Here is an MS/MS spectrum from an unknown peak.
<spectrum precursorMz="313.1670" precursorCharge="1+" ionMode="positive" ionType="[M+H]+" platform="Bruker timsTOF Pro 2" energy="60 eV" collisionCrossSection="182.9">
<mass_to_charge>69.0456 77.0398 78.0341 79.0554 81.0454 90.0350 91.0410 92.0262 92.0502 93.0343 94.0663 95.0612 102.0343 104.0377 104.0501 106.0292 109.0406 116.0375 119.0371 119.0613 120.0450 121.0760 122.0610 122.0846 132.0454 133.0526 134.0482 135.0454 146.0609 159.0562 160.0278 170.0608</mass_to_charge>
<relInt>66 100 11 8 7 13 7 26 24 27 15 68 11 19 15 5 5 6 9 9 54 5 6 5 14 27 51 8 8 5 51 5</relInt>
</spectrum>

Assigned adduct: [M+H]+. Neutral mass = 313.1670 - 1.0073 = 312.1597 Da.
Taking C17H20N4O2 from the 31 candidates at 10 ppm (+3.5 ppm error, RDBE 10).
Interpreting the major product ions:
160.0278 C8H4N2O2+, loss of C9H17N2
134.0482 C7H6N2O+, loss of C10H15N2O
133.0526 C6H5N4+, loss of C11H16O2
120.0450 C7H6NO+, loss of C10H15N3O
104.0501 C7H6N+, loss of C10H15N3O2
95.0612 C5H7N2+, loss of C12H14N2O2
93.0343 C6H5O+, loss of C11H16N4O
77.0398 C6H5+, loss of C11H16N4O2; phenyl
69.0456 C3H5N2+, loss of C14H16N2O2
Substructures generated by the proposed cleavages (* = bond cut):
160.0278 *Oc1ccccc1-c1noc(*)n1
95.0612 *CC(*)n1ccnc1
93.0343 *Oc1ccccc1*
77.0398 *c1ccccc1*
Assigned: 5-[1-(1H-imidazol-1-yl)-3-methylbutyl]-3-(2-methoxyphenyl)-1,2,4-oxadiazole / C17H20N4O2 / COc1ccccc1-c1noc(C(CC(C)C)n2ccnc2)n1
